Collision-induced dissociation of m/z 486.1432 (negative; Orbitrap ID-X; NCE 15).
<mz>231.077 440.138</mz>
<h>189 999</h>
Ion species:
[M+HCOO]-
Formulas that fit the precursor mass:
C21H20FN5O5 (+0.3 ppm), C23H24ClN3O4 (-1.2 ppm), C21H23N5O4S (-4.7 ppm), C21H29ClNO5P (-5.0 ppm); 109 CHNOPSFCl formulas within 5 ppm
Empirical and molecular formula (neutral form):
C23H24ClN3O4
Fragment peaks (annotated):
440.138 C23H23ClN3O4-, 231.077 C12H11N2O3-
Losses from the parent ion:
CH2O2 (formic acid from the adduct) to 440.138
Any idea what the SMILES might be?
COc1ccc(-c2ccc(=O)n(CCCC(=O)Nc3cccc(Cl)c3C)n2)cc1OC
